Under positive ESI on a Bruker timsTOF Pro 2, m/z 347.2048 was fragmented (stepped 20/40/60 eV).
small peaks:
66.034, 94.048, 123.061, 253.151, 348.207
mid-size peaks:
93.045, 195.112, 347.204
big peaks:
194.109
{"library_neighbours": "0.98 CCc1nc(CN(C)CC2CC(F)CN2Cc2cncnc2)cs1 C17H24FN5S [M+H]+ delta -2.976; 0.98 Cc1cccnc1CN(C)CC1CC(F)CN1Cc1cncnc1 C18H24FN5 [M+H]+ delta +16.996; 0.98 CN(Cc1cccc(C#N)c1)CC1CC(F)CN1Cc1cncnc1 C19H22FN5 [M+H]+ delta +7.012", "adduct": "[M+H]+", "candidate_formulas": "C14H30N6S2 (+0.5 ppm), C19H24F2N4 (+1.8 ppm), C16H28F2N4S (-7.9 ppm); 33 CHNOPSFCl formulas within 10 ppm", "formula": "C19H24F2N4", "fragments": "194.109 C10H13FN3+, 123.061 C8H8F+, 93.045 C5H5N2+", "smiles": "Cc1ccc(F)c(CN(C)CC2CC(F)CN2Cc2cncnc2)c1"}
